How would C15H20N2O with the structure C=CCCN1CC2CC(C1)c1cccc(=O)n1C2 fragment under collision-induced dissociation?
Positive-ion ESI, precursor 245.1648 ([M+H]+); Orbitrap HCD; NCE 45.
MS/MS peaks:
High, over 30%: m/z 98.096 [C6H12N+]
Mid, 5 to 30%: m/z 55.054 [C4H7+] 58.065 [C3H8N+] 70.065 [C4H8N+] 203.118 [C12H15N2O+] 245.165 [C15H21N2O+]
Low, up to 5%: m/z 44.049 [C2H6N+] 160.075 [C10H10NO+]
